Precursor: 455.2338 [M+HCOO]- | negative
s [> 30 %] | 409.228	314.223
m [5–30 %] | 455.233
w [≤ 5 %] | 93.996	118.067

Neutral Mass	410.2352
Formula	C20H34N4O3S
Precursor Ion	C21H35N4O5S-
Fragments	409.228 C20H33N4O3S-; 314.223 C19H28N3O-; 93.996 CH4NO2S-
Groups	tertiary amine, sulfonamide, urea, benzene ring
Name	1-{[1-(dimethylamino)cycloheptyl]methyl}-3-({4-[(methylsulfamoyl)methyl]phenyl}methyl)urea
Smiles	CNS(=O)(=O)Cc1ccc(CNC(=O)NCC2(N(C)C)CCCCCC2)cc1
Instrument	Bruker timsTOF Pro 2
Collision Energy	20 eV
Ccs	206.9
